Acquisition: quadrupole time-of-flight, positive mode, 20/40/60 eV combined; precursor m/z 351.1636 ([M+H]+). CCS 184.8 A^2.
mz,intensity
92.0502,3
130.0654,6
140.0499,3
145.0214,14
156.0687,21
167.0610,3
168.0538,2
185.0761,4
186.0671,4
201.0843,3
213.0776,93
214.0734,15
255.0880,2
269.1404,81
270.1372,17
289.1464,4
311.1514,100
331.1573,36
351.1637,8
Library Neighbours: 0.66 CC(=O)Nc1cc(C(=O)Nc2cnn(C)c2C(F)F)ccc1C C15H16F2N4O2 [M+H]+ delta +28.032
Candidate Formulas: C19H24ClFN2O (+0.6 ppm), C12H26N6O2S2 (+1.3 ppm), C17H20F2N4O2 (+2.5 ppm), C13H26ClF3N2O3 (-5.9 ppm); 57 CHNOPSFCl formulas within 10 ppm
Formula: C17H20F2N4O2
Precursor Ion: C17H21F2N4O2+
Fragments: 331.1573 C17H20FN4O2+; 311.1514 C17H19N4O2+; 213.0776 C11H9N4O+
Smiles: CC(=O)Nc1cccc(NC(=O)c2nn(CC(C)C)cc2C(F)F)c1
Name: 4-(difluoromethyl)-N-(3-acetamidophenyl)-1-(2-methylpropyl)-1H-pyrazole-3-carboxamide
